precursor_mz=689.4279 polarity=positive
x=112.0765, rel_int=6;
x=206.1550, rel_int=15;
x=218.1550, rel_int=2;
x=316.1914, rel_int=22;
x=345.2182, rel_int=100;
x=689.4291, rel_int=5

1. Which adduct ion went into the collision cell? [2M+H]+
2. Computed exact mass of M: 344.2100
3. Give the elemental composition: C20H28N2O3
4. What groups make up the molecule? amide, lactam, benzene ring, pyrrolidine
5. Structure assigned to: 5-methyl-5-[3-(3-phenylpropoxy)pyrrolidine-1-carbonyl]piperidin-2-one
6. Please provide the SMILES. CC1(C(=O)N2CCC(OCCCc3ccccc3)C2)CCC(=O)NC1
7. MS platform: Bruker timsTOF Pro 2
8. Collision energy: stepped 20/40/60 eV
9. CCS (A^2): 258.9
